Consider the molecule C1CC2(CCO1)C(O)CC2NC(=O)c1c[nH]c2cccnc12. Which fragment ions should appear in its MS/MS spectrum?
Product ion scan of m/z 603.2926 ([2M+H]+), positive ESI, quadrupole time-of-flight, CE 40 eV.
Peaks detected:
≤ 5 %	144.057 [C8H6N3+] / 140.109
5–30 %	145.038 [C8H5N2O+]
> 30 %	302.151 [C16H20N3O3+]
